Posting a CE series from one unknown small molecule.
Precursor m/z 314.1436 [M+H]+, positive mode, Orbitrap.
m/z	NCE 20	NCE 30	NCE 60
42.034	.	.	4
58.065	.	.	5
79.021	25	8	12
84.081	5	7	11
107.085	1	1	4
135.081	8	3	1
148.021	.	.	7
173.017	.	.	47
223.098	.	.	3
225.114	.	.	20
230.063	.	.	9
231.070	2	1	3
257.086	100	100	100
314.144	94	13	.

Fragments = 257.086 C13H13N4S+; 225.114 C13H13N4+; 173.017 C9H5N2S+; 84.081 C5H10N+
Formula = C16H19N5S
Smiles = Cc1nc(N2CCN(C)CC2)nc2c1Nc1ccccc1S2
